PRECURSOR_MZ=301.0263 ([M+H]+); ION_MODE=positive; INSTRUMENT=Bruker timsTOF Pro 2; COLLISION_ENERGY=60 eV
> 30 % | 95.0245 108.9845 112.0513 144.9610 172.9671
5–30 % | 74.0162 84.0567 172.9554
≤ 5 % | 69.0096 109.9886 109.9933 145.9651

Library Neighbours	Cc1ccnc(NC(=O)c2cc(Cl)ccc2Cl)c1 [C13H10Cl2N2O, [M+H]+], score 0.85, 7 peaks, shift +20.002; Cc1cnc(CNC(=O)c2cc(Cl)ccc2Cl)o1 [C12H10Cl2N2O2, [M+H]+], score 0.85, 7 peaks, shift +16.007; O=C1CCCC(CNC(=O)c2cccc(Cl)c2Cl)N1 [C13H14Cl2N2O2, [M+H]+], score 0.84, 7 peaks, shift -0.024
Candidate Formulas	C11H10Cl2N4O2 (+3.1 ppm), C11H9ClF4O3 (+4.6 ppm), C14H5F5O2 (-6.5 ppm), C12H5ClN6O2 (+9.2 ppm); 71 CHNOPSFCl formulas within 10 ppm
Formula	C11H10Cl2N4O2
Precursor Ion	C11H11Cl2N4O2+
Fragments	172.9554 C7H3Cl2O+; 144.9610 C6H3Cl2+; 112.0513 C4H6N3O+; 108.9845 C6H2Cl+; 95.0245 C4H3N2O+
Smiles	Nc1nnc(CCNC(=O)c2cc(Cl)ccc2Cl)o1
